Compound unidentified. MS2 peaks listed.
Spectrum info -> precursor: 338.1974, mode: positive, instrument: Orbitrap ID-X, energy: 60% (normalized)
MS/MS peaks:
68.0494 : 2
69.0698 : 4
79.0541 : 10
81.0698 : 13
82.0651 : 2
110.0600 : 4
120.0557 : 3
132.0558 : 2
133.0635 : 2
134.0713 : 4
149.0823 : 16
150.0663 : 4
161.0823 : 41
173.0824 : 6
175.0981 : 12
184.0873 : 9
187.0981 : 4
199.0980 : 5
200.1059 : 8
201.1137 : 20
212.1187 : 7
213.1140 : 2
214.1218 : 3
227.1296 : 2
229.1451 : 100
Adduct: [M+H]+
Neutral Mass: 337.1903
Precursor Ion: C19H24N5O+
Fragments: 229.1451 C13H17N4+, 201.1137 C11H13N4+, 161.0823 C8H9N4+, 149.0823 C7H9N4+, 81.0698 C6H9+
Formula: C19H23N5O
Rdbe: 11
Groups: pyridine; piperidine; pyrazole
Smiles: Cc1cc2c(N3CCC(COc4ccncc4C)CC3)nccn2n1
